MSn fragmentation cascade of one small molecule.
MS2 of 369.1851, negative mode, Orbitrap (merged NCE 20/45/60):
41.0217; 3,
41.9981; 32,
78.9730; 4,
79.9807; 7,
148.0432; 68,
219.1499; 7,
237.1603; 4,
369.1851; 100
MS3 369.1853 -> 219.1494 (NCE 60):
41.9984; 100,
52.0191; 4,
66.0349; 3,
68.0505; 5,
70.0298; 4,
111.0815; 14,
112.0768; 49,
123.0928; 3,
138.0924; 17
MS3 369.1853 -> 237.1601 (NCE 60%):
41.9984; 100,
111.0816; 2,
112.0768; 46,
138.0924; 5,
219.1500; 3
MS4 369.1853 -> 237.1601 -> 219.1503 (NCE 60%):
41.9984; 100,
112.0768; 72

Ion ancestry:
C18H29N2O4S- -(C5H10O3S)-> C13H19N2O-
C18H29N2O4S- -(C5H8O2S)-> C13H21N2O2- -(H2O)-> C13H19N2O-
- Identify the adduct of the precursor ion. [M-H]-
- what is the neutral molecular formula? C18H30N2O4S
- Annotation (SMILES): O=C(NC1CCC(C(=O)NS(=O)(=O)CC2CCC2)CC1)C1CCCC1
